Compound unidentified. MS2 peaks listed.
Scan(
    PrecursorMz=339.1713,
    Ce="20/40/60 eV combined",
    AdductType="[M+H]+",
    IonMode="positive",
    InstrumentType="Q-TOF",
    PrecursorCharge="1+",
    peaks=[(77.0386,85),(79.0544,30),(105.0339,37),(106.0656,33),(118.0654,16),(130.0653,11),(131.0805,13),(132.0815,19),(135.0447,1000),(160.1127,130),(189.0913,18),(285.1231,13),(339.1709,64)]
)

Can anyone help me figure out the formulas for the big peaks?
160.1127 C11H14N+; 135.0447 C8H7O2+; 106.0656 C7H8N+; 105.0339 C7H5O+; 77.0386 C6H5+
Deduce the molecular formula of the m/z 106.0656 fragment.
C7H8N+
Lost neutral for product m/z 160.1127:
C9H9NO3
Are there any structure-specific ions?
135.0447 = methylenedioxybenzyl or methoxybenzoyl; 77.0386 = phenyl
Assigned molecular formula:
C20H22N2O3
Substructures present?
amide, aniline nitrogen, benzene ring
What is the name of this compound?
N-[(1,3-dioxaindan-5-yl)methyl]-2-[(cyclopropylmethyl)(phenyl)amino]acetamide
Structure, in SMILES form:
N(Cc1ccc2c(c1)OCO2)C(=O)CN(CC1CC1)c1ccccc1
